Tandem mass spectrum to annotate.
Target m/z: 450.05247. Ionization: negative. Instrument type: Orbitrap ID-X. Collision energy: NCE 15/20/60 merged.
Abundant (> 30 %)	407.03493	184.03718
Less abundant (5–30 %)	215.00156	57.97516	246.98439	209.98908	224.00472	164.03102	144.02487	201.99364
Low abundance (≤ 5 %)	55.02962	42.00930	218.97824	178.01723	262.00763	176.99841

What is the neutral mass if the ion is [M-H]-? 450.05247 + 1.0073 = 451.0597 Da.
Elemental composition C18H13ClF3N7S (+0.8 ppm, RDBE 14), picked from 175 formulas within 5 ppm.
Reading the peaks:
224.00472 C9H7ClN3S-, loss of C9H5F3N4
218.97824 C10H4ClN2S-, loss of C8H8F3N5
209.98908 C8H5ClN3S-, loss of C10H7F3N4
Substructure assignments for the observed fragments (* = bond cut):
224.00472 *Sc1nnc(-c2ccccc2Cl)n1C
209.98908 *Sc1nnc(-c2ccccc2Cl)n1*
Assigned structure Cn1c(SCc2nnnn2-c2ccc(C(F)(F)F)cc2)nnc1-c1ccccc1Cl; molecular formula C18H13ClF3N7S.
